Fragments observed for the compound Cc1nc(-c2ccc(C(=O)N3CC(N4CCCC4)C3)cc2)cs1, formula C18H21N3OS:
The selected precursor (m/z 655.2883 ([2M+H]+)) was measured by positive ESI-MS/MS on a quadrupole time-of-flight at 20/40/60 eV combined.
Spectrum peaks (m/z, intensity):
**HIGH (> 30 %)** 202.0325 [C11H8NOS+],328.1486 [C18H22N3OS+]
**MID (5–30 %)** 110.0967 [C7H12N+]
**LOW (≤ 5 %)** 84.0809 [C5H10N+],126.1156 [C7H14N2+],128.1069,285.1064 [C16H17N2OS+]
